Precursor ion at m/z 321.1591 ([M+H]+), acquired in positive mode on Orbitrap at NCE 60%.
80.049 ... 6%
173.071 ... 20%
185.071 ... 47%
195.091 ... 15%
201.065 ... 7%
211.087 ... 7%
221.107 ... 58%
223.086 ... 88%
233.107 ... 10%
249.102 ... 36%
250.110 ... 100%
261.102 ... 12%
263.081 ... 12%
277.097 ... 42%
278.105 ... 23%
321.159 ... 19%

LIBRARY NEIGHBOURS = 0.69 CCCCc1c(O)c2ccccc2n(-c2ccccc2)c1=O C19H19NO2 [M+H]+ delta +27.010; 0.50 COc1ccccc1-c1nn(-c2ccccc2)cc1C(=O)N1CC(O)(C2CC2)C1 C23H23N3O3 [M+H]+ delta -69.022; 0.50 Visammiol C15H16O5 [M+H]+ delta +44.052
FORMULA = C20H20N2O2
FRAGMENTS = 278.105 C17H14N2O2+; 277.097 C17H13N2O2+; 250.110 C16H14N2O+; 249.102 C16H13N2O+; 223.086 C14H11N2O+; 221.107 C15H13N2+; 185.071 C11H9N2O+; 173.071 C10H9N2O+
SMILES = CCCCc1c(O)cc(-c2ccncc2)n(-c2ccccc2)c1=O
